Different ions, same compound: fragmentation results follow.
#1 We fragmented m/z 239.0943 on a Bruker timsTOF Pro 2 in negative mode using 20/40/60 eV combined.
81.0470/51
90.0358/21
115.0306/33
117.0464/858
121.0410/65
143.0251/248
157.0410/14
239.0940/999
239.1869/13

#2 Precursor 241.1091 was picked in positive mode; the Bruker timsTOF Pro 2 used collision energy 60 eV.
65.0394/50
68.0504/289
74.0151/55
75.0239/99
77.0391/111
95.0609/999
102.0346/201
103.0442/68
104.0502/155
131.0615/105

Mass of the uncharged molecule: 240.1016 from 239.0943 as [M-H]-; 240.1018 from 241.1091 as [M+H]+.
{"formula": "C13H12N4O", "fragments": "from the [M+H]+ precursor, 131.0615 C8H7N2+; 104.0502 C7H6N+; 102.0346 C7H4N+; 95.0609 C5H7N2+; 77.0391 C6H5+", "smiles": "Cc1cnn(CC(=O)Nc2ccc(C#N)cc2)c1"}
